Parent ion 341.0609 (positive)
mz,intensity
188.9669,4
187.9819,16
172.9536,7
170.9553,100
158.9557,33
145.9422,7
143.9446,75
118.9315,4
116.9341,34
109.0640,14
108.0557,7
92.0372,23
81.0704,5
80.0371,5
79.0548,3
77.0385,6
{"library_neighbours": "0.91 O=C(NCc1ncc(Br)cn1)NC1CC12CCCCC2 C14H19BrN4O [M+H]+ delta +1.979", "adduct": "[M+H]+", "formula": "C13H17BrN4O2", "fragments": "187.9819 C5H7BrN3+, 170.9553 C5H4BrN2+, 158.9557 C4H4BrN2+, 109.0640 C7H9O+, 92.0372 C5H4N2+", "smiles": "C12(CCOCC1)CC2NC(=O)NCc1ncc(Br)cn1", "name": "1-[(5-bromopyrimidin-2-yl)methyl]-3-{6-oxaspiro[2.5]octan-1-yl}urea", "instrument": "Bruker timsTOF Pro 2", "collision_energy": "60 eV", "ccs": "168.4"}
